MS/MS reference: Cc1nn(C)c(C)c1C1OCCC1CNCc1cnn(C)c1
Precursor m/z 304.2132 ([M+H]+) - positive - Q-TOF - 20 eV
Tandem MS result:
over 30%: m/z 181.1343
5 to 30%: m/z 95.0610, 124.0876, 205.1445, 304.2144
up to 5%: m/z 111.0920, 275.1873
CCS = 165.5
